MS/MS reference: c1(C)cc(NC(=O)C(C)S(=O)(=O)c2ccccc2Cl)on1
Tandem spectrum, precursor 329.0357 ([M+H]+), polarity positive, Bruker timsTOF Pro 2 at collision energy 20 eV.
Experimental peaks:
"m/z","相対強度","帰属"
"82.029","0.06","C4H4NO+"
"99.055","1.00","C4H7N2O+"
"138.995","0.10",""
"139.031","0.24",""
"154.074","0.10","C7H10N2O2+"
"158.967","0.03","C6H4ClOS+"
"167.027","0.17",""
"174.962","0.04","C6H4ClO2S+"
"230.988","0.04","C9H8ClO3S+"
"329.036","0.45","C13H14ClN2O4S+"
Collision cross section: 172.4
